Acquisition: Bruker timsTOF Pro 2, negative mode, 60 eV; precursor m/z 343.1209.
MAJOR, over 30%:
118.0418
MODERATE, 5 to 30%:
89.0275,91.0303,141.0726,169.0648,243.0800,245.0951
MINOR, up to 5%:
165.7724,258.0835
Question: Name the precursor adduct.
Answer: [M-H]-
Question: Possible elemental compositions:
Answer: C13H22F2O8 (-0.3 ppm), C20H16N4O2 (+2.5 ppm), C11H23Cl2FN6O (-3.7 ppm), C17H20ClF3N2 (+4.3 ppm); 71 CHNOPSFCl formulas within 10 ppm
Question: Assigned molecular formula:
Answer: C20H16N4O2
Question: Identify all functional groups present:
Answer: amide; phenol; benzene ring; pyridine
Question: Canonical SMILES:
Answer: O=C(NCc1ccc(-c2ccc(O)cc2)cc1)c1ccc2nncn2c1
